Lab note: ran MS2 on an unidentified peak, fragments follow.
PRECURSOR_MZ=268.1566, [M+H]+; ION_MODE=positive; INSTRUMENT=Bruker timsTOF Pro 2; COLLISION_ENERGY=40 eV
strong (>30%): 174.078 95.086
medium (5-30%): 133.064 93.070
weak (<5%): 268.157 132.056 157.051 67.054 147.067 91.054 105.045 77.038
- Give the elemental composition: C15H17N5
- What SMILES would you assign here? c1cnc(-c2ccnc(NC3CC4CCC3C4)n2)cn1
